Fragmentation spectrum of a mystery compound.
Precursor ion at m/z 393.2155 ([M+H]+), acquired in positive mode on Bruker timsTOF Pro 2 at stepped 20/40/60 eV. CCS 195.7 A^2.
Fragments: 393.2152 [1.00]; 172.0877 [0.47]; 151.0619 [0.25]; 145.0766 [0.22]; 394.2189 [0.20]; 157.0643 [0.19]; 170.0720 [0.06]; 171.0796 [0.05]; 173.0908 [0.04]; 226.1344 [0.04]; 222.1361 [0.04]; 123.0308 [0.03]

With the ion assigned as [M+H]+, the free molecule has mass 393.2155 - 1.0073 = 392.2082.
The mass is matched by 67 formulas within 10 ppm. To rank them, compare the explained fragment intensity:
C17H25FN8O2 -0.6 ppm, 88%
C20H24N8O +2.3 ppm, 88%
C24H28N2O3 -4.5 ppm, 88%
C19H28N4O5 +5.7 ppm, 88%
Tie-break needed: C20H24N8O = C24H28N2O3 on fragment coverage. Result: C20H24N8O (+2.3 ppm, RDBE 13).
Assigned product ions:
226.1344 C14H16N3+, loss of C6H9N5O
172.0877 C10H10N3+, loss of C10H15N5O
170.0720 C10H8N3+, loss of C10H17N5O
151.0619 C6H7N4O+, loss of C14H18N4
145.0766 C9H9N2+, loss of C11H16N6O
The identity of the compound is CC1(C)Cc2c(cnn2-c2ccncc2)CN(C(=O)c2nc3n(n2)CCCN3)C1, formula C20H24N8O.
